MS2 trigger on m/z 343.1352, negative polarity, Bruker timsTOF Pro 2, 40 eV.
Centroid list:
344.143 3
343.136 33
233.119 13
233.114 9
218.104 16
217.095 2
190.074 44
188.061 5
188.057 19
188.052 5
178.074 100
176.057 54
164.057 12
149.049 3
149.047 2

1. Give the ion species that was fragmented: [M-H]-
2. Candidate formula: C16H20N6OS
3. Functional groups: tertiary amine, aniline nitrogen, piperazine, thiophene, pyrazole, pyrimidine
4. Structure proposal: Cn1ncc2c(=O)[nH]c(N3CCN(CCc4cccs4)CC3)nc21
